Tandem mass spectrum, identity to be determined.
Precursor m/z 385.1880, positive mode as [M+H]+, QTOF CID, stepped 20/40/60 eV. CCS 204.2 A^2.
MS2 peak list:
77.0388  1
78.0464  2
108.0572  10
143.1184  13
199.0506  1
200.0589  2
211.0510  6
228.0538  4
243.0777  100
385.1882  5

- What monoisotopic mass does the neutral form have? 384.1798
- Elemental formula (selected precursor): C20H25N4O4+
- Propose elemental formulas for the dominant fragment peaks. 243.0777 C13H11N2O3+, 143.1184 C7H15N2O+, 108.0572 C5H6N3+
- Fragment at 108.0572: C5H6N3+
- Neutral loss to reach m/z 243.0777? C7H14N2O
- What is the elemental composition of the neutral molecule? C20H24N4O4
- Sum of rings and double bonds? 11
- Substructures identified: methoxy; tertiary amine; urea; benzene ring; pyridine; piperazine; morpholine
- Molecular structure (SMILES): C1OCCN2CCN(C(=O)Nc3ccc(Oc4ccc(OC)cc4)nc3)CC12
